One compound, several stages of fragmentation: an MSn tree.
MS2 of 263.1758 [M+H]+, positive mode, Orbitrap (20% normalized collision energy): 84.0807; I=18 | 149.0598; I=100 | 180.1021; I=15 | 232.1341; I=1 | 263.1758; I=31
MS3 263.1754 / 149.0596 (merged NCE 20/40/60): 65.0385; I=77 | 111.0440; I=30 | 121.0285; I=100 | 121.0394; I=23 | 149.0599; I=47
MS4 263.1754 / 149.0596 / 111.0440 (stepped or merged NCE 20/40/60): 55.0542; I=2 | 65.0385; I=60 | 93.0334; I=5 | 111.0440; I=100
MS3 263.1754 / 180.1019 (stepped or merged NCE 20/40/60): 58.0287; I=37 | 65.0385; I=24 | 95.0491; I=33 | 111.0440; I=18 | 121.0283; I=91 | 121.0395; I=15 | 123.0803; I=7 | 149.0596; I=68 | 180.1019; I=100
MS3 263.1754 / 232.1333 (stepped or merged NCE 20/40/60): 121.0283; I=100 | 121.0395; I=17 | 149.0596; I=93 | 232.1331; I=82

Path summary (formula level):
C15H23N2O2+, minus C6H14N2 gives C9H9O2+, minus C3H2 gives C6H7O2+
C15H23N2O2+, minus C5H9N gives C10H14NO2+
C15H23N2O2+, minus CH5N gives C14H18NO2+
- Give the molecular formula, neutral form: C15H22N2O2
- Identify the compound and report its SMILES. CCOc1ccc(C(=O)N(C)C2CCNCC2)cc1
